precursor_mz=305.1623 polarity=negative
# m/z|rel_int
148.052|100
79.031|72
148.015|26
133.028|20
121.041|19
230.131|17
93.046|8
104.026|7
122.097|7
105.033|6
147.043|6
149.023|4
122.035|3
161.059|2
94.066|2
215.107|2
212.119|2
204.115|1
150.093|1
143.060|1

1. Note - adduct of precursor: [M-H]-
2. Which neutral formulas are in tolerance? C15H22N4O3 (+1.3 ppm), C12H23FN4O4 (-2.5 ppm), C12H26N4O3S (-9.8 ppm); 15 CHNOPSFCl formulas within 10 ppm
3. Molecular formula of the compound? C15H22N4O3
4. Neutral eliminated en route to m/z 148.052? C8H15NO2
5. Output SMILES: CCC1(CC)C(NC(=O)c2nccnc2C(N)=O)CC1OC
6. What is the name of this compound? N2-(2,2-diethyl-3-methoxycyclobutyl)pyrazine-2,3-dicarboxamide
7. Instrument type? Bruker timsTOF Pro 2
8. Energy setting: 40 eV
9. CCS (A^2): 176.1
